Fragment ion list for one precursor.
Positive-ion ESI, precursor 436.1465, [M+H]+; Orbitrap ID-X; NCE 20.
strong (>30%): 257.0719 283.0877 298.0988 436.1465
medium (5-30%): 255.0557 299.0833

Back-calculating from [M+H]+, 436.1465 - 1.0073 yields a neutral mass of 435.1392 Da.
Of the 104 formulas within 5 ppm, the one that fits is C24H19F2N3O3 (-0.5 ppm, RDBE 16).
Product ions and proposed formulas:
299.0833 C16H12FN2O3+, loss of C8H8FN
298.0988 C16H13FN3O2+, loss of C8H7FO
283.0877 C16H12FN2O2+, loss of C8H8FNO
257.0719 C14H10FN2O2+, loss of C10H10FNO
The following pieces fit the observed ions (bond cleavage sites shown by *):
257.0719 *C(=O)c1cc(-c2ccc(F)cc2)nc2onc(C)c12
The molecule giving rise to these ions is Cc1noc2nc(-c3ccc(F)cc3)cc(C(=O)N3CCOC(c4cccc(F)c4)C3)c12 (C24H19F2N3O3).
